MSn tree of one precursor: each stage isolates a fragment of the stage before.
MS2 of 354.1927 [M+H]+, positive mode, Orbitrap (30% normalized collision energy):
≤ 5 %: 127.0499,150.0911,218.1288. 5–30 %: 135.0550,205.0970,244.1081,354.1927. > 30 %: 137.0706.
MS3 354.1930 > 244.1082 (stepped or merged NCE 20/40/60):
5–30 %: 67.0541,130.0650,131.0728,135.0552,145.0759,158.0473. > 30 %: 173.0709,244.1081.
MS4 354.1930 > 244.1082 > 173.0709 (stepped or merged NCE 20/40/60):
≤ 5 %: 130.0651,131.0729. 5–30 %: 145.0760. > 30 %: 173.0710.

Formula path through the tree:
C19H24N5O2+ -(C6H10N2)-> C13H14N3O2+ -(C3H5NO)-> C10H9N2O+
Provide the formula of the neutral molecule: C19H23N5O2
Output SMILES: CCn1nc(C)cc1C(=O)N1CCC(n2c(=O)[nH]c3ccccc32)CC1
